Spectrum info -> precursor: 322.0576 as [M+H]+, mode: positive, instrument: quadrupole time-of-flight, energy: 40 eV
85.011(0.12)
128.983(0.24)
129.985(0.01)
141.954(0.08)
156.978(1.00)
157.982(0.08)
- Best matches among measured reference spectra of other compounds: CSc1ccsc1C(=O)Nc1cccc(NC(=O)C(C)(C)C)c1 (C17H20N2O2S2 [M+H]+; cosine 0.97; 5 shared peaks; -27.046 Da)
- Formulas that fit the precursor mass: C15H15NO3S2 (+3.1 ppm), C17H14Cl2FN (+5.0 ppm), C8H16FNO9S (-8.3 ppm); 75 CHNOPSFCl formulas within 10 ppm
- Formula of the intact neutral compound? C15H15NO3S2
- Which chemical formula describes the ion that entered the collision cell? C15H16NO3S2+
- Peak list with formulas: 156.978 C6H5OS2+; 141.954 C5H2OS2+; 128.983 C5H5S2+; 85.011 C4H5S+
- SMILES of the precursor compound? s1ccc(SC)c1C(=O)Nc1ccc(CCC(=O)O)cc1
